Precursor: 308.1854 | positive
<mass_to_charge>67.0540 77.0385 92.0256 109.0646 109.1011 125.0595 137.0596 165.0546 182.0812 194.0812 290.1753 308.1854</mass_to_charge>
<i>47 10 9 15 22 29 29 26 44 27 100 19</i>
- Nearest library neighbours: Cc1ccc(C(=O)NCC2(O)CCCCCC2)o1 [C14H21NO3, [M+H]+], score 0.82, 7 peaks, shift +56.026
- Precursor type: [M+H]+
- Calc. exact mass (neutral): 307.1784
- Formula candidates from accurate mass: C17H25NO4 (-0.8 ppm), C12H26ClN5O2 (+2.0 ppm), C10H25N7O2S (-3.0 ppm); 9 CHNOPSFCl formulas within 5 ppm
- MolecularFormula: C17H25NO4
- Determine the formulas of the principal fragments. 290.1753 C17H24NO3+; 182.0812 C9H12NO3+; 67.0540 C5H7+
- Hallmark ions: 77.0385 = phenyl
- Canonical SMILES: c1ccc(OCC(=O)NCC(O)C2CCCCC2)cc1OC
- Instrument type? Orbitrap ID-X, MSn scans merged into one pseudo-MS2
- Collision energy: merged NCE 15/20/40/60
